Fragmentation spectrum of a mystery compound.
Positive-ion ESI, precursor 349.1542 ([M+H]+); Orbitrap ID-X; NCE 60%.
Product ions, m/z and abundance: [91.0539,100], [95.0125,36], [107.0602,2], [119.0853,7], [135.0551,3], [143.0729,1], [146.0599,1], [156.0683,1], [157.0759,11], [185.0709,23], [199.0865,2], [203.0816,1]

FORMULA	C21H20N2O3
SMILES	CCC(C(=O)Nc1ccccc1NC(=O)c1ccco1)c1ccccc1
